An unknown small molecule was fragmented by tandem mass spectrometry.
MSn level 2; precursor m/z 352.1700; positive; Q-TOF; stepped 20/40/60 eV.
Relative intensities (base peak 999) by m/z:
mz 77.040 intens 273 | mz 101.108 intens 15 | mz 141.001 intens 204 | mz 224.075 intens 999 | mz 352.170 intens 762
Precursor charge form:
[M+H]+
Mass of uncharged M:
351.1617
Precursor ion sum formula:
C17H26N3O3S+
Can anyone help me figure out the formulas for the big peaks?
224.075 C11H14NO2S+, 141.001 C6H5O2S+, 77.040 C6H5+
Assignment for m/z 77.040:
C6H5+
Neutral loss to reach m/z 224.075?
C6H12N2O
Do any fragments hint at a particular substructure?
77.040 = phenyl
Molecular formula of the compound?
C17H25N3O3S
Total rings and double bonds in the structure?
7
Substructures:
amide, tertiary amine, sulfonamide, benzene ring, piperidine, piperazine
Tentative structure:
N1(C(=O)C2CCCCN2S(=O)(=O)c2ccccc2)CCN(C)CC1
